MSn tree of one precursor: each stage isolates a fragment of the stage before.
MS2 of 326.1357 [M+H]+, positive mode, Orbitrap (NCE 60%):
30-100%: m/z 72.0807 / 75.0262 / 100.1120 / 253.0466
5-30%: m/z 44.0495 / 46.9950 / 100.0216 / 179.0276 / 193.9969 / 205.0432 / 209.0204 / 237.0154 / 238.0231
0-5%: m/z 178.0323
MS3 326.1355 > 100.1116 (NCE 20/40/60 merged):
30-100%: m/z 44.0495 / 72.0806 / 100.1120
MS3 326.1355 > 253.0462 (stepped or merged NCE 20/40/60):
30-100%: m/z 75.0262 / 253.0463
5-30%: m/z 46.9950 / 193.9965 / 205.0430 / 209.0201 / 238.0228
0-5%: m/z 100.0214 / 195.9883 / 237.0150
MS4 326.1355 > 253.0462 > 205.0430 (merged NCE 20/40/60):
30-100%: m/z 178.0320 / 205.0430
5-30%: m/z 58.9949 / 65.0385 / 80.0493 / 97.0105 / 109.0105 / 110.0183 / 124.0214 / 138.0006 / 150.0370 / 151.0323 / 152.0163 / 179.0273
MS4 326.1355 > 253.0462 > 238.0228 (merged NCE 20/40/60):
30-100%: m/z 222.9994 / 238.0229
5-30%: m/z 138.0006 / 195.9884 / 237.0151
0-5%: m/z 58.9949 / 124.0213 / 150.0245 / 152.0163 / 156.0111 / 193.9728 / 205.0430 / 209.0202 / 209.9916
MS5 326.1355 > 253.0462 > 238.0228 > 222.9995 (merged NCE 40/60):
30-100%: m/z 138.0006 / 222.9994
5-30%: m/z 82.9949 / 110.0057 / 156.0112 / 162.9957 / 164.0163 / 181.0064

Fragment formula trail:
C15H24N3OS2+ -(C9H10N2OS2)-> C6H14N+
C15H24N3OS2+ -(C4H11N)-> C11H13N2OS2+ -(CH4S)-> C10H9N2OS+
C15H24N3OS2+ -(C4H11N)-> C11H13N2OS2+ -(CH3)-> C10H10N2OS2+ -(CH3)-> C9H7N2OS2+
Question: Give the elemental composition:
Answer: C15H23N3OS2
Question: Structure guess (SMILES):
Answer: CCN(CC)CCOc1nc(SC)nc2sc(C)c(C)c12
